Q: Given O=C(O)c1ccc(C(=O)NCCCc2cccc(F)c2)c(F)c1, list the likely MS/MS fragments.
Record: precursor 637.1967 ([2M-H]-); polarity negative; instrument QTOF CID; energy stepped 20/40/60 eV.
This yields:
peak_mz:
95.030 117.022 158.061 254.098 274.105 318.095
relative abundance:
3 14 3 32 20 100
annotation:
[C6H4F-] [C7H3NO-] [C10H8NO-] [C16H13FNO-] [C16H14F2NO-] [C17H14F2NO3-]
Collision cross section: 251.2
